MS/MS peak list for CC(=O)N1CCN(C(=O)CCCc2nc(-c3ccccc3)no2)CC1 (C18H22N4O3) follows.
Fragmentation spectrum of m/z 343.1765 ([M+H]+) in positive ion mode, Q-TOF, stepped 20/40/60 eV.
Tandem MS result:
major, >30% | 112.0760 [C6H10NO+],197.1292 [C10H17N2O2+],215.0819 [C12H11N2O2+],225.1241,343.1772 [C18H23N4O3+]
moderate, 5-30% | 119.0608 [C7H7N2+],155.1188 [C8H15N2O+],187.0874 [C11H11N2O+]
CCS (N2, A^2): 176.1
